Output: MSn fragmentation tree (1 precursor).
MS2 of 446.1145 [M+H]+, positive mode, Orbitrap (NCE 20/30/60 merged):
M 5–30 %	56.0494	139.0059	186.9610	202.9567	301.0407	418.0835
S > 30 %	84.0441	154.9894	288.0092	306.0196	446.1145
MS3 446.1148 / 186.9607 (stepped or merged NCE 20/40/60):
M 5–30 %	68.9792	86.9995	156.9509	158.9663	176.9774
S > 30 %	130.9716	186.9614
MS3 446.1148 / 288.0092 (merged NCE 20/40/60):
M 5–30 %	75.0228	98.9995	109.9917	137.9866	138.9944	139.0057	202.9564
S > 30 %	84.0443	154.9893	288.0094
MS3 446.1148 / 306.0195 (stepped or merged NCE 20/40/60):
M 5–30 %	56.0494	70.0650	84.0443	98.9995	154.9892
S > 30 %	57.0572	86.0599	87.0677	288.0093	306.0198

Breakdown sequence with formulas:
C18H25ClN3O6S+, minus C11H21N3O4 gives C7H4ClO2S+
C18H25ClN3O6S+, minus C7H14N2O2 gives C11H11ClNO4S+
{"formula": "C18H24ClN3O6S", "smiles": "C1CN(S(=O)(=O)c2cc(C(=O)N3CCN(C(=O)OCC)CC3)ccc2Cl)CCO1"}
